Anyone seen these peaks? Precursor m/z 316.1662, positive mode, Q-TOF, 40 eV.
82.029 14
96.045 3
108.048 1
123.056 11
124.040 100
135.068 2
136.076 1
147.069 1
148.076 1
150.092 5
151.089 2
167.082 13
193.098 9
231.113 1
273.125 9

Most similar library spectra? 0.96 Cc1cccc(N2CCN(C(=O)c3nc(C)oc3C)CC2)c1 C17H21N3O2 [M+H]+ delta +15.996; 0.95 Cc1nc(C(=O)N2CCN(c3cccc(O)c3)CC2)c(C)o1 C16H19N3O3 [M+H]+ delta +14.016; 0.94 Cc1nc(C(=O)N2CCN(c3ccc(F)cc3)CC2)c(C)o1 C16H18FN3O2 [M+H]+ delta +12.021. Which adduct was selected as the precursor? [M+H]+. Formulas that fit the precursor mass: C17H21N3O3 (+2.0 ppm), C13H25F3NO2P (+4.5 ppm), C10H26FN5OS2 (+8.4 ppm); 34 CHNOPSFCl formulas within 10 ppm. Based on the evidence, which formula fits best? C17H21N3O3. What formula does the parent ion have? C17H22N3O3+. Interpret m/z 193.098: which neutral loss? C7H9NO. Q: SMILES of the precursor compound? COc1cccc(N2CCN(C(=O)c3nc(C)oc3C)CC2)c1.
